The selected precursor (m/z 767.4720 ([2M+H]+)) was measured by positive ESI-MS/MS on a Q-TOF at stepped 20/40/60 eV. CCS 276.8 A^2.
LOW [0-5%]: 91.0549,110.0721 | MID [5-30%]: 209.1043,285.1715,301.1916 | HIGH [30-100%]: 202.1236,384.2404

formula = C21H29N5O2
groups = methoxy; urea; benzene ring; piperidine; pyrrolidine
smiles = COC1CC(c2nncn2C)N(C(=O)N2CCC(Cc3ccccc3)CC2)C1
